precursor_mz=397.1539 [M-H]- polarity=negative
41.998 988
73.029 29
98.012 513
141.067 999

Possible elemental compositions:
C18H33ClFO2PS (+0.1 ppm), C19H27ClN2O5 (+0.8 ppm), C16H28ClFN2O6 (-2.0 ppm), C13H27F4N2O5P (+4.5 ppm); 60 CHNOPSFCl formulas within 5 ppm
Write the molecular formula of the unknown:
C19H27ClN2O5
Which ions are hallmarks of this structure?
41.998 = cyanate
To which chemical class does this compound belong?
Hybrid peptides
What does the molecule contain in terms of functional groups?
ester; amide; methoxy; carbamate; benzene ring; aryl chloride
Proposed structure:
COC(=O)CC(NC(=O)C(NC(=O)OC(C)C)C(C)C)c1ccc(Cl)cc1
Library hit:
(S,S)-Valifenalate
Instrument:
Orbitrap ID-X
Energy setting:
NCE 60%
